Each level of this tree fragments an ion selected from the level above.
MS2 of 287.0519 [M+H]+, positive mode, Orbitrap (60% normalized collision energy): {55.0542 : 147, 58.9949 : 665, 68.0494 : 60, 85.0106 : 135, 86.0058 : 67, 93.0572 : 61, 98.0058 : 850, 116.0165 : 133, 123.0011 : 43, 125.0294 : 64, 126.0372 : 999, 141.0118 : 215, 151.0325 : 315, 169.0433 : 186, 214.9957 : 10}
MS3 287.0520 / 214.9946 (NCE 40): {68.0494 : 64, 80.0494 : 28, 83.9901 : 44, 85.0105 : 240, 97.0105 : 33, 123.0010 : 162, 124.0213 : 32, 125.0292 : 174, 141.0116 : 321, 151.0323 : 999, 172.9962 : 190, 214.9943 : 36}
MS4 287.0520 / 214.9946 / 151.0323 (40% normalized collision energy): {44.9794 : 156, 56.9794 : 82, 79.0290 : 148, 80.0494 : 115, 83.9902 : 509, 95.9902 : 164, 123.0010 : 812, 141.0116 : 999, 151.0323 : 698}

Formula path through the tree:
C11H15N2O3S2+, minus C4H8O gives C7H7N2O2S2+, minus O2S gives C7H7N2S+
What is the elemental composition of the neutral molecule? C11H14N2O3S2. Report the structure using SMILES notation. C1CCC1S(=O)(=O)NC(=O)c1cnc(C2CC2)s1.
